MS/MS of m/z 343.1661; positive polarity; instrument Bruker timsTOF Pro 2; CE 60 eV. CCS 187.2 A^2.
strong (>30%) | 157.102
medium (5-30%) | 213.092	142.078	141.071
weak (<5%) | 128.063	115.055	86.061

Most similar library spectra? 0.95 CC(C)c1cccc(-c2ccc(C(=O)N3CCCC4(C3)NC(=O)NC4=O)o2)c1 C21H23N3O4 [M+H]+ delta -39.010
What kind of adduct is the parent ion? [M+H]+
Candidate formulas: C19H22N2O4 (+2.5 ppm), C18H27ClO4 (-2.8 ppm), C19H25ClF2O (+7.7 ppm), C24H22O2 (-9.2 ppm); 56 CHNOPSFCl formulas within 10 ppm
What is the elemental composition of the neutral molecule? C19H22N2O4
Any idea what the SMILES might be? CC(C)c1cccc(-c2ccc(C(=O)N3CCOC(C(N)=O)C3)o2)c1
